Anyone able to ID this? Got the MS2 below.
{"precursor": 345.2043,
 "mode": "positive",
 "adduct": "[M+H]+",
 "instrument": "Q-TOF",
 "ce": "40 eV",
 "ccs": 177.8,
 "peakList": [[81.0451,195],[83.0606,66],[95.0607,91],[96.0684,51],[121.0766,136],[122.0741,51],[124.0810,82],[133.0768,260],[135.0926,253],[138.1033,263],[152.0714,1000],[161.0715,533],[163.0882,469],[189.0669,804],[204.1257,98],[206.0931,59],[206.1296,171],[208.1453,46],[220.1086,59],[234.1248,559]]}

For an [M+H]+ ion, the uncharged species has mass 345.2043 - 1.0073 = 344.1970 Da.
Exam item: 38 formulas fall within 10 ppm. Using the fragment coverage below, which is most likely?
C14H25FN6O3 -0.6 ppm, 58%
C15H29N4O3P -2.0 ppm, 58%
C17H24N6O2 +2.8 ppm, 97%
C12H25ClN10 +5.2 ppm, 67%
C17H24N6O2 was retained as the molecular formula: +2.8 ppm, RDBE 9, best fragment agreement.
Main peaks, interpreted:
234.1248 C12H16N3O2+, loss of C5H9N3
189.0669 C10H9N2O2+, loss of C7H16N4
163.0882 C9H11N2O+, loss of C8H14N4O
161.0715 C9H9N2O+, loss of C8H16N4O
152.0714 C8H10NO2+, loss of C9H15N5
138.1033 C7H12N3+, loss of C10H13N3O2
135.0926 C8H11N2+, loss of C9H14N4O2
133.0768 C8H9N2+, loss of C9H16N4O2
81.0451 C4H5N2+, loss of C13H20N4O2
In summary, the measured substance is n1ccn(C)c1C1C(C(=O)N(C)Cc2cc[nH]n2)CCC(=O)N1CC, of composition C17H24N6O2.
